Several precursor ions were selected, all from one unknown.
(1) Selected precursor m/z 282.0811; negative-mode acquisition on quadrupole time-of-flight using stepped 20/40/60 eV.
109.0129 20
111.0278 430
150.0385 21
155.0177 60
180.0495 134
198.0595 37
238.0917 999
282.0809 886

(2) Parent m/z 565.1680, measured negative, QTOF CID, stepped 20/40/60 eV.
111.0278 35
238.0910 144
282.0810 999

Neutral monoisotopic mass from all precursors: 283.0884 from 282.0811 as [M-H]-; 283.0876 from 565.1680 as [2M-H]-.
{"formula": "C13H17NO4S", "fragments": "from the [M-H]- precursor, 238.0917 C12H16NO2S-, 198.0595 C9H12NO2S-, 180.0495 C9H10NOS-, 111.0278 C6H7S-", "smiles": "Cc1cc(C(=O)N2CCOCC2CC(=O)O)c(C)s1"}
